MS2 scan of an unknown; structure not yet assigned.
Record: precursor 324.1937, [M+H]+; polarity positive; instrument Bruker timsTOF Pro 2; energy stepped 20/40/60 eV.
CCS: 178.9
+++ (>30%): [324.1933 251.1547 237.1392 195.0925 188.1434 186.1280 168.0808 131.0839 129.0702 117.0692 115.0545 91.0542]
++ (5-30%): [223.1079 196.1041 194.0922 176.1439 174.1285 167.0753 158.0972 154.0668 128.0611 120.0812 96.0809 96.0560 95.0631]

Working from [M+H]+: M = 324.1937 - 1.0073 = 323.1864 Da.
With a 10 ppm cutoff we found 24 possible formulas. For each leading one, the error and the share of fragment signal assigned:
C14H22FN7O -1.7 ppm, 78%
C17H21N7 +1.8 ppm, 81%
C16H25N3O4 +5.9 ppm, 67%
C21H25NO2 -6.5 ppm, 65%
C14H25N7S -8.6 ppm, 67%
C17H21N7 (+1.8 ppm, RDBE 11) gives the best fit to the product ions.
Diagnostic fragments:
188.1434 C13H18N+, loss of C4H4N6
186.1280 C13H16N+, loss of C4H6N6
174.1285 C12H16N+, loss of C5H6N6
168.0808 C12H10N+, loss of C5H12N6
158.0972 C11H12N+, loss of C6H10N6
129.0702 C10H9+, loss of C7H13N7
117.0692 C9H9+, loss of C8H13N7
115.0545 C9H7+, loss of C8H15N7
91.0542 C7H7+, loss of C10H15N7; benzyl/tropylium
Likely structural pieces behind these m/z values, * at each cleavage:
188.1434 *CC1CCCN(C)C1c1ccccc1
186.1280 *CC1CCCN(C)C1c1ccccc1
174.1285 *C1CCCN(C)C1c1ccccc1
158.0972 *C1CCCN(*)C1c1ccccc1
These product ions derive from CN1CCCC(CNc2ccc3nnnn3n2)C1c1ccccc1, molecular formula C17H21N7.
